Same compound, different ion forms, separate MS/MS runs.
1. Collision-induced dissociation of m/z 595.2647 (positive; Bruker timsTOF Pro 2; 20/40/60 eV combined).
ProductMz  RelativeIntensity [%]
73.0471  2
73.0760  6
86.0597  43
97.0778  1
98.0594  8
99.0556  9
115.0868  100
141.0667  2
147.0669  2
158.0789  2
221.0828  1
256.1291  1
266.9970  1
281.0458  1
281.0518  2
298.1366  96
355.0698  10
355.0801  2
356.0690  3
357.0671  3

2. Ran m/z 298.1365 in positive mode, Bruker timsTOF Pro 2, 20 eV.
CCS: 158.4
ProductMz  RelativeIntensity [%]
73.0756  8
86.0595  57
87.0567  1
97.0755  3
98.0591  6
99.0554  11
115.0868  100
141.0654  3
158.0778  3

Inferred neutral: 297.1287 from 595.2647 as [2M+H]+, 297.1292 from 298.1365 as [M+H]+
{"formula": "C14H17F2N3O2", "fragments": "from the [M+H]+ precursor, 115.0868 C5H11N2O+; 99.0554 C4H7N2O+; 98.0591 C5H8NO+; 86.0595 C4H8NO+; 73.0756 C3H9N2+", "smiles": "O=C1CCN(C(=O)NCCc2cc(F)ccc2F)CCN1", "name": "N-[2-(2,5-difluorophenyl)ethyl]-5-oxo-1,4-diazepane-1-carboxamide"}
